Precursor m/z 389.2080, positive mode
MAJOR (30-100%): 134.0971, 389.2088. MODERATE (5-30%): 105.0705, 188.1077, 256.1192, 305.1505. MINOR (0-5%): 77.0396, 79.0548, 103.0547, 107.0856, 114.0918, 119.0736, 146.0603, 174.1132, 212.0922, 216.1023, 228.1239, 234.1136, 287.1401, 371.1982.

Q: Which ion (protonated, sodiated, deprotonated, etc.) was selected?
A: [M+H]+
Q: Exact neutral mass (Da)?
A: 388.1998
Q: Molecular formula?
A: C21H28N2O5
Q: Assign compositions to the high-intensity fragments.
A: 305.1505 C16H21N2O4+; 256.1192 C12H18NO5+; 134.0971 C9H12N+
Q: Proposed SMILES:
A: Cc1cccc(N2CC(C(=O)N(CCC(=O)O)C3CCOCC3)CC2=O)c1C
Q: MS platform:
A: Bruker timsTOF Pro 2
Q: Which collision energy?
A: 20/40/60 eV combined
Q: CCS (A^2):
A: 196.1
